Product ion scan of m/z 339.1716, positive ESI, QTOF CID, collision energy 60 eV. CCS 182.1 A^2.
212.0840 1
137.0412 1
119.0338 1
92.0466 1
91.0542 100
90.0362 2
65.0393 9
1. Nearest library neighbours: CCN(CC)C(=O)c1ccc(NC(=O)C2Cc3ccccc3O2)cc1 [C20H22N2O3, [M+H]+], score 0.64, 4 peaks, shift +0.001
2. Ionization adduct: [M+H]+
3. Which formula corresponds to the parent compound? C20H22N2O3
4. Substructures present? carboxylic acid, amide, benzene ring, pyridine
5. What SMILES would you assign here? C(C)(C1CC1)N(Cc1ccccc1)C(=O)c1ccc(C(=O)O)c(C)n1
